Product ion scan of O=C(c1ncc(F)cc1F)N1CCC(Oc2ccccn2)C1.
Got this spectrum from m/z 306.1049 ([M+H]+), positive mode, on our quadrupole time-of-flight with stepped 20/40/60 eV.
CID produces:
78.034;0.082
96.045;0.151 (C5H6NO+)
114.015;1.000 (C5H2F2N+)
132.026;0.045
142.010;0.562 (C6H2F2NO+)
148.076;0.063 (C9H10NO+)
193.058;0.067 (C10H7F2N2+)
211.068;0.701 (C10H9F2N2O+)
306.105;0.156 (C15H14F2N3O2+)
CCS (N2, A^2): 161.0
